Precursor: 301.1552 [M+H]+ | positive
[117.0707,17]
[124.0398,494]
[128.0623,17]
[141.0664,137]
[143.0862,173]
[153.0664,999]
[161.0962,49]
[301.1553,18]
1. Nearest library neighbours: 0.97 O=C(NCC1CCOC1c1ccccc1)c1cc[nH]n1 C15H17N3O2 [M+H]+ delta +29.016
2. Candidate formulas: C10H26ClN4O2P (-0.9 ppm), C17H20N2O3 (+1.8 ppm), C8H25N6O2PS (-6.0 ppm); 33 CHNOPSFCl formulas within 10 ppm
3. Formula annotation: C17H20N2O3
4. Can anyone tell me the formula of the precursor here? C17H21N2O3+
5. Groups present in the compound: amide, benzene ring
6. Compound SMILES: CCc1nc(C(=O)NCC2CCOC2c2ccccc2)co1
7. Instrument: Bruker timsTOF Pro 2
8. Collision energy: 20 eV
9. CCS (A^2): 172.6
